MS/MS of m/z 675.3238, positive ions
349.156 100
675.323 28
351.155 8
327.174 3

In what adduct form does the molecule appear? [2M+Na]+. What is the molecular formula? C16H26N2O3S. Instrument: Bruker timsTOF Pro 2. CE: 20 eV. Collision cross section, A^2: 258.4.
